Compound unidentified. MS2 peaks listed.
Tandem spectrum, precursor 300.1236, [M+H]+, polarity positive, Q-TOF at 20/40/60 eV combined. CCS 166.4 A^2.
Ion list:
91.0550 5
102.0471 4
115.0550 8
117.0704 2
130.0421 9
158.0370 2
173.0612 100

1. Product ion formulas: 173.0612 C11H9O2+; 130.0421 C9H6O+; 115.0550 C9H7+
2. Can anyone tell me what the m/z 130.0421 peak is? C9H6O+
3. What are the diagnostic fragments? 91.0550 = benzyl/tropylium
4. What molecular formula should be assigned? C17H17NO4
5. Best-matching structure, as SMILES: C#CCC(NC(=O)c1coc2ccc(CC)cc12)C(=O)OC
6. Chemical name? methyl 2-[(5-ethyl-1-benzofuran-3-yl)formamido]pent-4-ynoate
